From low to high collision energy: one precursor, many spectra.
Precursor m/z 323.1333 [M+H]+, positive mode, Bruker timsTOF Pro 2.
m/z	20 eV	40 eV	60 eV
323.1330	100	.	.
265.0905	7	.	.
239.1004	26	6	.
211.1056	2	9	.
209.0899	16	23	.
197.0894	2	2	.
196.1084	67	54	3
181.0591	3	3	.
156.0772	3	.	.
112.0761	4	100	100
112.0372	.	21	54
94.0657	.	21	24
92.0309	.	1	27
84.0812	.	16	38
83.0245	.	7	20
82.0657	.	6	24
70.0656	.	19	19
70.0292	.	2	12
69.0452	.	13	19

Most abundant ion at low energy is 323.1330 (C12H18F3N4O3+); at high energy it is 112.0761 (C6H10NO+).
Fragments	239.1004 C9H14F3N2O2+, 209.0899 C8H12F3N2O+, 196.1084 C9H14N3O2+, 112.0761 C6H10NO+, 112.0372 C3H5F3N+, 94.0657 C6H8N+, 92.0309 C3H4F2N+, 84.0812 C5H10N+
Formula	C12H17F3N4O3
Smiles	Cc1noc(C2CN(CC(=O)NCC(F)(F)F)CC(C)O2)n1
